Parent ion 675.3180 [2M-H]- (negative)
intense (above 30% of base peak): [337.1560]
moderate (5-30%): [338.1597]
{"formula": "C20H22N2O3", "rdbe": "11", "instrument": "Bruker timsTOF Pro 2", "collision_energy": "20 eV", "ccs": "251.0"}
